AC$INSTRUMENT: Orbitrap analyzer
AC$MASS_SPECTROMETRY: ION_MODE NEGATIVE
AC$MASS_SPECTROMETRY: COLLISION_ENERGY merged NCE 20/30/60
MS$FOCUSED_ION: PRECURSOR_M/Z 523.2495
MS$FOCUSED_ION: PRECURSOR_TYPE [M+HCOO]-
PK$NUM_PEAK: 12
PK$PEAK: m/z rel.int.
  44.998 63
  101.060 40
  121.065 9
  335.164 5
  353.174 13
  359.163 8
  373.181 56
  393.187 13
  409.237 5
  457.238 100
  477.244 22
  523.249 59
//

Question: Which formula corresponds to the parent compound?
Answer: C27H36F2O5
Question: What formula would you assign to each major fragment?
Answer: 477.244 C27H35F2O5-, 457.238 C27H34FO5-, 353.174 C22H25O4-, 101.060 C5H9O2-, 44.998 CHO2-
Question: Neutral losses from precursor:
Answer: CH2O2 (formic acid from the adduct) to 477.244
Question: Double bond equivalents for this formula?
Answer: 9
Question: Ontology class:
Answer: Lipids and lipid-like molecules > Steroids and steroid derivatives > Pregnane steroids
Question: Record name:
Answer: diflucortolone valerate
Question: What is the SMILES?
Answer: C12(C)C=CC(=O)C=C1C(F)CC1C3CC(C)C(C(=O)COC(=O)CCCC)C3(C)CC(O)C12F
